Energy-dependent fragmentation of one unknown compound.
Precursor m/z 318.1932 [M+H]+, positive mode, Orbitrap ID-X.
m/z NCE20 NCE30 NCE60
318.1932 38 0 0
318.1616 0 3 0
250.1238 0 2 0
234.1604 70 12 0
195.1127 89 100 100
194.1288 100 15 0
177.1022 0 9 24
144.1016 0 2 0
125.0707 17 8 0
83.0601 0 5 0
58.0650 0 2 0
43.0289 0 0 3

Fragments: 234.1604 C13H20N3O+, 194.1288 C10H16N3O+, 177.1022 C10H13N2O+, 125.0707 C6H9N2O+
Formula: C16H23N5O2
Smiles: Cc1nc(C(C)(C)NC(=O)c2cc(C3CCCCC3)[nH]n2)no1
